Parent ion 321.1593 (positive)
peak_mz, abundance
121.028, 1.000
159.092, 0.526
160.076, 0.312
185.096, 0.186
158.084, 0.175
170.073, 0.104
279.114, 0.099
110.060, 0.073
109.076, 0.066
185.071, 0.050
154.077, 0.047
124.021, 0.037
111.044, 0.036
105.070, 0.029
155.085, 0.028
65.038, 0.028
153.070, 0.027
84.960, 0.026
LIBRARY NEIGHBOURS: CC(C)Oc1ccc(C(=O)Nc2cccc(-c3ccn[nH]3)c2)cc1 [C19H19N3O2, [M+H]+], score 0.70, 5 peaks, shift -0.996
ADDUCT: [M+H]+
FORMULA: C20H20N2O2
PRECURSOR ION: C20H21N2O2+
SMILES: Cc1ccc2c(NC(=O)c3ccc(OC(C)C)cc3)cccc2n1
INSTRUMENT: Orbitrap ID-X
COLLISION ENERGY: NCE 60%
